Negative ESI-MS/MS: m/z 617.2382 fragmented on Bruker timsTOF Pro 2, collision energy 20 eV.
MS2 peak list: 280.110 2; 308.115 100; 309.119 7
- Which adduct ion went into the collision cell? [2M-H]-
- Neutral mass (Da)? 309.1226
- Molecular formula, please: C16H15N5O2
- Label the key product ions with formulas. 308.115 C16H14N5O2-
- Please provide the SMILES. COc1ccc(C(=O)Nc2cccc(-c3nnn[nH]3)c2)c(C)c1
